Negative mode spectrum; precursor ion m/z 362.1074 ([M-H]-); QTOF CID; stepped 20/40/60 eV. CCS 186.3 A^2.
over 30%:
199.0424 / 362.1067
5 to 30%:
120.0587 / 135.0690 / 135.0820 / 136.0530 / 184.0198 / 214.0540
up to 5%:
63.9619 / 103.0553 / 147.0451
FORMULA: C18H21NO5S
SMILES: c1ccc(CC(NS(=O)(=O)c2cc(C)c(OC)c(C)c2)C(=O)O)cc1
NAME: (2R)-2-(4-methoxy-3,5-dimethylbenzenesulfonamido)-3-phenylpropanoic acid
